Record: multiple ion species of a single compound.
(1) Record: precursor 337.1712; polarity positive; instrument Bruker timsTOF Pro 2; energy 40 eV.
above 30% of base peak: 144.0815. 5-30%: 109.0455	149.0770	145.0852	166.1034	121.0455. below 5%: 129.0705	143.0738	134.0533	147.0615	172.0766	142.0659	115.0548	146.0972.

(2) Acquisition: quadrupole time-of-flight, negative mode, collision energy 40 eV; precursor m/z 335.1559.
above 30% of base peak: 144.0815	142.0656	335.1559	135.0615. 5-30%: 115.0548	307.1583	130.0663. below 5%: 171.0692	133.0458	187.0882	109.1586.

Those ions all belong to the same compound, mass 336.1639 from 337.1712 as [M+H]+, 336.1632 from 335.1559 as [M-H]-.
Which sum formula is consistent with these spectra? C21H21FN2O. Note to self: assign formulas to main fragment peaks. from the [M-H]- precursor, 144.0815 C10H10N-; 142.0656 C10H8N-; 135.0615 C9H8F-; 130.0663 C9H8N-; 115.0548 C9H7-. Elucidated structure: Cc1ccc2c(CC(=O)NCC3(c4cccc(F)c4)CC3)c[nH]c2c1.
